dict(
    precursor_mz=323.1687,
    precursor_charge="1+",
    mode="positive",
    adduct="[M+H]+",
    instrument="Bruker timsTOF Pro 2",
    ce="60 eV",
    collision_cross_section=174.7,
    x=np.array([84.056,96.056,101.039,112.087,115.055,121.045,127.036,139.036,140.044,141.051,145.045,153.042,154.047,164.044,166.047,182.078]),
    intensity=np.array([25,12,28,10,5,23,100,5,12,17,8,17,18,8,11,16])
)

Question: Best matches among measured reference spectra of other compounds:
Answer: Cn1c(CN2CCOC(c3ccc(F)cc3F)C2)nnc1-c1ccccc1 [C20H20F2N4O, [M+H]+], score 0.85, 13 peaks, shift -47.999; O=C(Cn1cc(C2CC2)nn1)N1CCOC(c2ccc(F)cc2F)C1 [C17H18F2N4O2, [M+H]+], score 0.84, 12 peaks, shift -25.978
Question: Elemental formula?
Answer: C16H20F2N4O
Question: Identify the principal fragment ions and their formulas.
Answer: 154.047 C8H6F2N+, 127.036 C7H5F2+, 121.045 C8H6F+, 101.039 C8H5+, 84.056 C3H6N3+
Question: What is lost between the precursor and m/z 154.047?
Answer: C8H15N3O
Question: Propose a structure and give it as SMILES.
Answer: C1CN(Cc2c(C)nnn2CC)CC(c2ccc(F)cc2F)O1
